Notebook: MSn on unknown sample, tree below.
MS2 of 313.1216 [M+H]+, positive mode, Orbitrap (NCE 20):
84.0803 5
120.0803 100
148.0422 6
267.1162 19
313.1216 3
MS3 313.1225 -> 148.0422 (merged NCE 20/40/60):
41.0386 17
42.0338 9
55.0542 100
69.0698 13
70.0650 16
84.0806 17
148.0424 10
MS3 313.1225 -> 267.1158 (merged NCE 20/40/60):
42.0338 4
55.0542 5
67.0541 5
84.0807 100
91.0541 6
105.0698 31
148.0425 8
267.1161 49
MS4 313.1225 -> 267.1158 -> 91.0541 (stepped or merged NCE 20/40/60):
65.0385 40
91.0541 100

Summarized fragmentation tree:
C14H21N2O4S+ -(C9H11NO2)-> C5H10NO2S+
C14H21N2O4S+ -(CH2O2)-> C13H19N2O2S+ -(C6H12N2O2S)-> C7H7+
- Write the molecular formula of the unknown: C14H20N2O4S
- Can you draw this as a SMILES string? CC1CCCN1S(=O)(=O)NC(Cc1ccccc1)C(=O)O
